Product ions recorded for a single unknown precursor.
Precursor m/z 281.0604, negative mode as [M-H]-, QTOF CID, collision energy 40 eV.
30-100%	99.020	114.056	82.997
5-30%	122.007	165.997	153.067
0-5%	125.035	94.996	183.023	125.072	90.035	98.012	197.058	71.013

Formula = C12H14N2O4S
Groups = carboxylic acid; amide; thiophene
Smiles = O=C(CNC(=O)c1cccs1)NC1CC(C(=O)O)C1
Name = (1s,3s)-3-{2-[(thiophen-2-yl)formamido]acetamido}cyclobutane-1-carboxylic acid
